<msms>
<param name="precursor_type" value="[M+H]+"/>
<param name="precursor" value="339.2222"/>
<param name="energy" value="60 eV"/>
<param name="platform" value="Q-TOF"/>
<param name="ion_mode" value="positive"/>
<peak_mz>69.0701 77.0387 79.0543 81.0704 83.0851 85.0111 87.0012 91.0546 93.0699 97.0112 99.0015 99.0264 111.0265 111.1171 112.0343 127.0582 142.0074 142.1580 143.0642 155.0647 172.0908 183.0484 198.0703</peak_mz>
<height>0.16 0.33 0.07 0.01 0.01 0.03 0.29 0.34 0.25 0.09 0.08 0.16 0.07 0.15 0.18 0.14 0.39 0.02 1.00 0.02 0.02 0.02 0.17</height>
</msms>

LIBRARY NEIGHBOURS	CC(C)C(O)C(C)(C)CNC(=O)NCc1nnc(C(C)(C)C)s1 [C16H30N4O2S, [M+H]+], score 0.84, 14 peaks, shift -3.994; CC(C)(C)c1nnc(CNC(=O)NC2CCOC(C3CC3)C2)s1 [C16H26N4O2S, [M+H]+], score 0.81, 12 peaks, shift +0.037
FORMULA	C17H30N4OS
SMILES	CC(C1CCCCC1)N(C)C(=O)NCc1nnc(C(C)(C)C)s1
NAME	3-[(5-tert-butyl-1,3,4-thiadiazol-2-yl)methyl]-1-(1-cyclohexylethyl)-1-methylurea
